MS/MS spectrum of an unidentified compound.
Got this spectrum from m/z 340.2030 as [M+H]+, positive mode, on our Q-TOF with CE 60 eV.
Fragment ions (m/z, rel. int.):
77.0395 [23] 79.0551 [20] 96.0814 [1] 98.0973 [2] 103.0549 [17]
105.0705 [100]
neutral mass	339.1947
diagnostic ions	77.0395 = phenyl
formula	C20H25N3O2
rdbe	10
smiles	Cc1ccc(CN2CCC(CNC(=O)c3cccc(=O)[nH]3)CC2)cc1
name	N-({1-[(4-methylphenyl)methyl]piperidin-4-yl}methyl)-6-oxo-1,6-dihydropyridine-2-carboxamide
